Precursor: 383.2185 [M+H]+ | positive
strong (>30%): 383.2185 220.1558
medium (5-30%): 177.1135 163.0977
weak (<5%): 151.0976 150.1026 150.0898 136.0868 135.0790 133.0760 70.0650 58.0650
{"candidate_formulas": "C20H26N6O2 (-1.3 ppm), C22H29F3O2 (-1.9 ppm), C25H31FS (-4.8 ppm), C19H39ClOS2 (-4.9 ppm); 33 CHNOPSFCl formulas within 5 ppm", "formula": "C20H26N6O2", "name": "N-[(3-METHOXYPHENYL)METHYL]-4-{2-METHYL-2H,3H-IMIDAZO[1,2-C]PYRIMIDIN-7-YL}PIPERAZINE-1-CARBOXAMIDE", "smiles": "COc1cccc(CNC(=O)N2CCN(C3=CC4=NC(C)CN4C=N3)CC2)c1", "instrument": "Orbitrap ID-X, MSn scans merged into one pseudo-MS2", "collision_energy": "stepped or merged NCE 15/20/40/45/60"}
